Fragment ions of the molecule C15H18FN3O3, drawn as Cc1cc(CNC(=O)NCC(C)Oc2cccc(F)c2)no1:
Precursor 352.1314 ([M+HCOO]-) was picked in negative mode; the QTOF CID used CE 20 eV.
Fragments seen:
30-100% at m/z 111.025.
5-30% at m/z 168.082, 168.089.
